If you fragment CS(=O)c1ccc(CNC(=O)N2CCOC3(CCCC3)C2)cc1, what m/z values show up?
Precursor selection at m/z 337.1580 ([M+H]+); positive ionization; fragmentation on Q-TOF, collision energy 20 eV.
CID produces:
major (30-100%): 142.1230 [C8H16NO+],337.1580 [C17H25N2O3S+] | moderate (5-30%): 153.0372 [C8H9OS+],170.0639 [C8H12NOS+],196.0432 [C9H10NO2S+],257.0961 [C11H17N2O3S+],322.1355 [C16H22N2O3S+] | minor (0-5%): 81.0705 [C6H9+],168.1019 [C9H14NO2+]
